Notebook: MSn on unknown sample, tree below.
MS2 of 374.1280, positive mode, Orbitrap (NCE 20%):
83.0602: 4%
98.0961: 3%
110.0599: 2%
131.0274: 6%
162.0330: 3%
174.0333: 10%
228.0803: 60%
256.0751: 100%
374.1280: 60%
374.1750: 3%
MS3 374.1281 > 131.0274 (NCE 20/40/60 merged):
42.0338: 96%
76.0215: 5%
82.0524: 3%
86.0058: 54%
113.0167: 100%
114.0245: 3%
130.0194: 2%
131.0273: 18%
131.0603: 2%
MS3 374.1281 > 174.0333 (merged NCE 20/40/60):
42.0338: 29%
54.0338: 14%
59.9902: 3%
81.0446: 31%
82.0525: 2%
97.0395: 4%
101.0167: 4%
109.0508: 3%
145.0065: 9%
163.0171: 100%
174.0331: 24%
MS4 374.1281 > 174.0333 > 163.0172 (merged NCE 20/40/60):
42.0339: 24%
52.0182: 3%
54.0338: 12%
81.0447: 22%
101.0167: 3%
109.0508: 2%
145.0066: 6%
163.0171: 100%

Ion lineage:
C17H20N5O3S+ -(C12H12N2O)-> C5H8N3O2S+
1. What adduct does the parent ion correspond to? [M+H]+
2. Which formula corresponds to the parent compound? C17H19N5O3S
3. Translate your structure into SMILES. Cn1cnc(S(=O)(=O)N2CCC(C(=O)Nc3cccc(C#N)c3)CC2)c1
